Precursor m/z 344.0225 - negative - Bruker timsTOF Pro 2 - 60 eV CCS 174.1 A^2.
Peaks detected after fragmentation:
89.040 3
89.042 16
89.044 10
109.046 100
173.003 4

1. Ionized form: [M-H]-
2. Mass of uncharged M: 345.0305
3. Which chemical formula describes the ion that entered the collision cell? C14H12F2NO3S2-
4. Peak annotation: 109.046 C7H6F-, 89.040 C7H5-
5. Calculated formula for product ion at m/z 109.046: C7H6F-
6. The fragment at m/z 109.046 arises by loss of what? C7H6FNO3S2
7. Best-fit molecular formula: C14H13F2NO3S2
8. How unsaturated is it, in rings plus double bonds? 8
9. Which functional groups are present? aniline nitrogen, sulfonamide, benzene ring, aryl fluoride
10. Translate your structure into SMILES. Cc1ccc(F)c(S(=O)(=O)Nc2ccc(S(C)=O)c(F)c2)c1
11. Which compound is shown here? 2-fluoro-N-(3-fluoro-4-methanesulfinylphenyl)-5-methylbenzene-1-sulfonamide
